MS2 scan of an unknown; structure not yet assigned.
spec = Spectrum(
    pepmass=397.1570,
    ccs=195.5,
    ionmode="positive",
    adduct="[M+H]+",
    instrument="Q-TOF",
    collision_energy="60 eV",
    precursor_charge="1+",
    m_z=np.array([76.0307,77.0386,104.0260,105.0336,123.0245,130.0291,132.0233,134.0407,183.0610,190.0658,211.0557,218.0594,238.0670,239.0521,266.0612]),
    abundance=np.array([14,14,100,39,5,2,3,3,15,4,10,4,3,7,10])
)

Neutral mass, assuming [M+H]+: 397.1570 - 1.0073 = 396.1497 Da.
Mass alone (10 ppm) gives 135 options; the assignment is C22H21FN2O4, error +3.0 ppm, RDBE 13.
How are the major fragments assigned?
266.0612 C16H9FNO2+, loss of C6H13NO2
105.0336 C7H5O+, loss of C15H17FN2O3; benzoyl
104.0260 C7H4O+, loss of C15H18FN2O3
77.0386 C6H5+, loss of C16H17FN2O4; phenyl
76.0307 C6H4+, loss of C16H18FN2O4
Pieces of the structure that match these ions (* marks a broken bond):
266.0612 *C(=O)c1ccccc1-c1ncc(-c2ccc(F)cc2)o1
105.0336 *C(=O)c1ccccc1*
104.0260 *C(=O)c1ccccc1*
Taken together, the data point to CCN(CC)C(=O)COC(=O)c1ccccc1-c1ncc(-c2ccc(F)cc2)o1 (C22H21FN2O4).
